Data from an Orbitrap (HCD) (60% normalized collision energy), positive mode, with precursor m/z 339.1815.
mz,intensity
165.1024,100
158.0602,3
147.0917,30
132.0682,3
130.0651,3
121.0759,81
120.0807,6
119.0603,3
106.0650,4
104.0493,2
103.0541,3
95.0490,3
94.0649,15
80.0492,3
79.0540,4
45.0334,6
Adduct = [M+H]+
Fragments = 165.1024 C9H13N2O+, 147.0917 C9H11N2+, 121.0759 C7H9N2+, 120.0807 C8H10N+, 45.0334 C2H5O+
Formula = C19H22N4O2
Groups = amide; alcohol; benzene ring; indole; pyrazole
Smiles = Cc1ccc2[nH]c(C(=O)NC3CCCc4c3cnn4CCO)cc2c1
